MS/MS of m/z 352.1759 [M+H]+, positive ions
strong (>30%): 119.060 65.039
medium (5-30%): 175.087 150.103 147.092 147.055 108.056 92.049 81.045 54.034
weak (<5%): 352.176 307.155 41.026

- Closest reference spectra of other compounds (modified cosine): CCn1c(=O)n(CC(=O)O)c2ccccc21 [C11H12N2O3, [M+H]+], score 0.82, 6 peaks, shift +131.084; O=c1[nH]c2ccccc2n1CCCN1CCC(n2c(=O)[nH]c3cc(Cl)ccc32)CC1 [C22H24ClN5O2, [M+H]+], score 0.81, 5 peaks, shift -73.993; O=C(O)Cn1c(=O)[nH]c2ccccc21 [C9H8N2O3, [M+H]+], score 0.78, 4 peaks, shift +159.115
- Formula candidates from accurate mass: C16H25ClF3N3 (-0.8 ppm), C18H25NO6 (+1.2 ppm), C19H21N5O2 (-2.6 ppm), C12H26N5O5P (+4.2 ppm), C13H25F4NO5 (+4.9 ppm); 20 CHNOPSFCl formulas within 5 ppm
- What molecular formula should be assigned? C19H21N5O2
- Can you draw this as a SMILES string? CCn1c(=O)n(CC(=O)Nc2cnc(CC3CC3)nc2)c2ccccc21
- Instrument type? Orbitrap ID-X, MSn scans merged into one pseudo-MS2
- Collision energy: merged NCE 20/30/40/60
